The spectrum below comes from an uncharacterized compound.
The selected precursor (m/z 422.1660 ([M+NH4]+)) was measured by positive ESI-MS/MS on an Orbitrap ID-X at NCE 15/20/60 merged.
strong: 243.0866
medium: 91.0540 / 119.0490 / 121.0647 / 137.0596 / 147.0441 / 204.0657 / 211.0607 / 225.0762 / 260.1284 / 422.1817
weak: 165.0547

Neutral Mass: 404.1319
Precursor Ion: C17H28NO11+
Fragments: 243.0866 C11H15O6+, 225.0762 C11H13O5+, 119.0490 C8H7O+
Formula: C17H24O11
Rdbe: 6
Class: Lipids and lipid-like molecules > Prenol lipids > Terpene glycosides
Np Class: Terpenoids; Monoterpenoids; Iridoids monoterpenoids
Groups: carboxylic acid; ester; alcohol; methoxy; glycoside
Name: 11-Methylforsythide
Smiles: COC(=O)C1=COC(OC2OC(CO)C(O)C(O)C2O)C2C(C(=O)O)CCC12
Reported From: Forsythia europaea
